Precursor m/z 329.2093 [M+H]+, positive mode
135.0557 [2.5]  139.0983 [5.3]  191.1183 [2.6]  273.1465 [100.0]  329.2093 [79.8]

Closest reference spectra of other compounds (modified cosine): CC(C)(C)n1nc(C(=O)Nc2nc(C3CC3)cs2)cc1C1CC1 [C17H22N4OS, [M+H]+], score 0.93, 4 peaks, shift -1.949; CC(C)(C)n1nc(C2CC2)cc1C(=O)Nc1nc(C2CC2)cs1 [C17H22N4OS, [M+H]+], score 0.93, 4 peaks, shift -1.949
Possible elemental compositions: C16H28F4O2 (-1.6 ppm), C17H24N6O (+2.6 ppm), C22H26F2 (+5.4 ppm); 25 CHNOPSFCl formulas within 10 ppm
Top-ranked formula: C17H24N6O
Peak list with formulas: 273.1465 C13H17N6O+; 139.0983 C6H11N4+
Structure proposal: c1(C(=O)N2CCn3c(C)nnc3C2)cc(C2CC2)nn1C(C)(C)C
MS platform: Bruker timsTOF Pro 2
CE: 20 eV
CCS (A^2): 186.1
